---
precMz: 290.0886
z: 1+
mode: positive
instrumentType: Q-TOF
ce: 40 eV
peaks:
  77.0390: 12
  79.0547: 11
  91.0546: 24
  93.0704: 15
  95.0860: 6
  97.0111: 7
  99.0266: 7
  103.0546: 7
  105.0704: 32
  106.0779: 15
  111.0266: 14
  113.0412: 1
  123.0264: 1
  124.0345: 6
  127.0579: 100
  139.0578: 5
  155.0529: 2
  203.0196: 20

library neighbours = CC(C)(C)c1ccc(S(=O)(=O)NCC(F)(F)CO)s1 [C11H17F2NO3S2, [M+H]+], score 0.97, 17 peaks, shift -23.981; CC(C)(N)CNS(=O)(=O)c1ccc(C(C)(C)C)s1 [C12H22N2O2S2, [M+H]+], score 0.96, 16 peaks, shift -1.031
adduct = [M+H]+
neutral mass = 289.0806
formula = C12H19NO3S2
fragments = 203.0196 C8H11O2S2+, 139.0578 C8H11S+, 127.0579 C7H11S+, 124.0345 C7H8S+
smiles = CC1(O)CN(S(=O)(=O)c2ccc(C(C)(C)C)s2)C1
